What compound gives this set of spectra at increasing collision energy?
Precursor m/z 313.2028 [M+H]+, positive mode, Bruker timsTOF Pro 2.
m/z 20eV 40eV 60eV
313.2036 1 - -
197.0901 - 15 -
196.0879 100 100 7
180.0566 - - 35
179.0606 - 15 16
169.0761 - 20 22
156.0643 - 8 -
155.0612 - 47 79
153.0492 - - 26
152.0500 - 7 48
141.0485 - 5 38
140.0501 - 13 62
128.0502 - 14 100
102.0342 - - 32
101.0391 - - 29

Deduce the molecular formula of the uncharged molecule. C18H24N4O. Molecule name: 4-(4-{[(2-hydroxy-3,3-dimethylbutyl)amino]methyl}-1-methyl-1H-pyrazol-3-yl)benzonitrile. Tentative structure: Cn1cc(CNCC(O)C(C)(C)C)c(-c2ccc(C#N)cc2)n1.
